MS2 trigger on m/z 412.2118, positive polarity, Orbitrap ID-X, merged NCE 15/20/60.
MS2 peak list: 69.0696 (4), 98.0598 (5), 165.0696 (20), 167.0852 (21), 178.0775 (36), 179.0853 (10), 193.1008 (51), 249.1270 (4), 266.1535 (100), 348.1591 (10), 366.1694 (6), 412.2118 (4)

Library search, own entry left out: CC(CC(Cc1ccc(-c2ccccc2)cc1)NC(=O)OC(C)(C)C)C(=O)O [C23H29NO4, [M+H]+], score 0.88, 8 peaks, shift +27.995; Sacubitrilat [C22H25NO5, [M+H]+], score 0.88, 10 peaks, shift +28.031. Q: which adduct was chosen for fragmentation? [M+H]+. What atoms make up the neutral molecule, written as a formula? C24H29NO5. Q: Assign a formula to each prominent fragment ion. 266.1535 C18H20NO+, 193.1008 C15H13+, 178.0775 C14H10+. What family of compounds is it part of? Benzene and substituted derivatives / Biphenyls and derivatives. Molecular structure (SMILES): CCOC(=O)C(C)CC(Cc1ccc(-c2ccccc2)cc1)NC(=O)CCC(=O)O. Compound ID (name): Sacubitril.
